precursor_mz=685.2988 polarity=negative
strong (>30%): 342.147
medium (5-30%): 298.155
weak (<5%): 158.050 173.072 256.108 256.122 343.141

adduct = [2M-H]-
formula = C18H21N3O4
fragments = 342.147 C18H20N3O4-, 298.155 C17H20N3O2-
smiles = COc1ccc(-n2ccc(CNC(=O)C3CCC(C(=O)O)C3)n2)cc1
instrument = Bruker timsTOF Pro 2
collision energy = stepped 20/40/60 eV
ccs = 254.7
